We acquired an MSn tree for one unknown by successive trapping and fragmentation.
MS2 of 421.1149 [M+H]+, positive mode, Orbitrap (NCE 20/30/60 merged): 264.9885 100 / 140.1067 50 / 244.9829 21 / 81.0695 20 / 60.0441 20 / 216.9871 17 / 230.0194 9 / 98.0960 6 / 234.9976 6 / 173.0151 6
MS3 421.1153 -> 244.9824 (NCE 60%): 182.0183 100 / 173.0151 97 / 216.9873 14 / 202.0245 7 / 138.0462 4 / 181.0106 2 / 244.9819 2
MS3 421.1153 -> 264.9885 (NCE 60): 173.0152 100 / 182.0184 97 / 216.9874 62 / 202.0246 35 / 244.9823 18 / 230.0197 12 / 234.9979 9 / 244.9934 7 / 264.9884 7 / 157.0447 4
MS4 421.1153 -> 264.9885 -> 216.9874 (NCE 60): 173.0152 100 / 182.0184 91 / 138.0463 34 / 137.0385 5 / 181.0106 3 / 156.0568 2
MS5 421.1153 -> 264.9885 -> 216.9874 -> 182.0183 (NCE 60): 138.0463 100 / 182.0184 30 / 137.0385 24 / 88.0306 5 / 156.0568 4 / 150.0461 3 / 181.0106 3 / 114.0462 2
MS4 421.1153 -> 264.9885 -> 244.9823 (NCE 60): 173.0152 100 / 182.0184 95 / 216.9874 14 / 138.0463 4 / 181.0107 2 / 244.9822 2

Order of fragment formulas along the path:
C21H23ClFN2O2S+ -(C8H17FN2O)-> C13H6ClOS+
C21H23ClFN2O2S+ -(C8H16N2O)-> C13H7ClFOS+ -(CHFO)-> C12H6ClS+ -(Cl)-> C12H6S+
C21H23ClFN2O2S+ -(C8H16N2O)-> C13H7ClFOS+ -(FH)-> C13H6ClOS+
FORMULA: C21H22ClFN2O2S
SMILES: CC(=O)NC1CCC(NC(=O)c2c(F)cccc2Sc2ccc(Cl)cc2)CC1
